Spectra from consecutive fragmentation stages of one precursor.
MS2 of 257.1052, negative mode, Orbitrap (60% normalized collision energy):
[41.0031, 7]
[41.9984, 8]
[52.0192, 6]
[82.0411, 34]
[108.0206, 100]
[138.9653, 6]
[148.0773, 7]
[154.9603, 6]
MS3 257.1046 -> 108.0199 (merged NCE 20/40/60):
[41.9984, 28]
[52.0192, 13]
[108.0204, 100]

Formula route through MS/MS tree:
C13H13N4O2- -(C9H11NO)-> C4H2N3O-
Which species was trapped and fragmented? [M-H]-. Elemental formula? C13H14N4O2. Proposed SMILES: CC(=O)NC(C(=O)Nc1ccn[nH]1)c1ccccc1.
